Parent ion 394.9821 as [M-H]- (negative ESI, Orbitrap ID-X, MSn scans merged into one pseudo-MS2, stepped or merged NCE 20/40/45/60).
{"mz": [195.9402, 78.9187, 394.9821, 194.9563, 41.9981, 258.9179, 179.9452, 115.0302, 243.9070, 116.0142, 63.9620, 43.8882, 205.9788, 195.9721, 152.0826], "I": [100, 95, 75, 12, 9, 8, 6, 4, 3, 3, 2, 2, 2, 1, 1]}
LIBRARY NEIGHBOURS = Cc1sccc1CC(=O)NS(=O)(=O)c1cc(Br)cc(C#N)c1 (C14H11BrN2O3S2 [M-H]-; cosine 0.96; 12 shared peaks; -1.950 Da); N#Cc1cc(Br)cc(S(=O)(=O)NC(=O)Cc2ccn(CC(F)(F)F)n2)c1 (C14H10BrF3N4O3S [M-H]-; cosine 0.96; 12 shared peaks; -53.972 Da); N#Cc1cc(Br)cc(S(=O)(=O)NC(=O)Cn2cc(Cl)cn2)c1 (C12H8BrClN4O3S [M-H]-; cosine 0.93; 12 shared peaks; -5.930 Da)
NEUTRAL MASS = 395.9892
FORMULA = C14H13BrN4O3S
FRAGMENTS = 258.9179 C7H4BrN2O2S-; 78.9187 Br-; 41.9981 CNO-
SMILES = Cc1c(CC(=O)NS(=O)(=O)c2cc(Br)cc(C#N)c2)cnn1C
